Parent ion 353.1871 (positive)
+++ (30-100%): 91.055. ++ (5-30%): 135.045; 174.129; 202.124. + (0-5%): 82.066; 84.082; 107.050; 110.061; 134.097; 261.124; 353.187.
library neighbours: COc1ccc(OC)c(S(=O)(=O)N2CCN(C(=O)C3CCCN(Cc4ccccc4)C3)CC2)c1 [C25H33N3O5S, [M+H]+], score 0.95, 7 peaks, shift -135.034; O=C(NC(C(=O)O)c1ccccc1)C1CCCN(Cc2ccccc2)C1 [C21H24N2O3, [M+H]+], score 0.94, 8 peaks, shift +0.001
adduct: [M+H]+
neutral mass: 352.1787
formula: C21H24N2O3
precursor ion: C21H25N2O3+
fragments: 202.124 C13H16NO+; 174.129 C12H16N+; 135.045 C8H7O2+; 134.097 C9H12N+; 91.055 C7H7+
smiles: O=C(O)c1ccc(CNC(=O)C2CCCN(Cc3ccccc3)C2)cc1
name: 4-{[(1-benzylpiperidin-3-yl)formamido]methyl}benzoic acid
instrument: Bruker timsTOF Pro 2
collision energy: 40 eV
ccs: 191.7
